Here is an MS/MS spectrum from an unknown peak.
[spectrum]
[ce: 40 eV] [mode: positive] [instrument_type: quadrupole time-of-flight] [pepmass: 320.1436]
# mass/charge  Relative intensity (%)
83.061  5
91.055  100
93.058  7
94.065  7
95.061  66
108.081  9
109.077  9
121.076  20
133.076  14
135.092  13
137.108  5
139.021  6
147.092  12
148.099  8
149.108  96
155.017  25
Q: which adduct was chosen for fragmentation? [M+H]+. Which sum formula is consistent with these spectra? C16H21N3O2S. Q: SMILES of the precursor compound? Cc1ccc(S(=O)(=O)N2CCCCC2c2cc(C)n[nH]2)cc1.
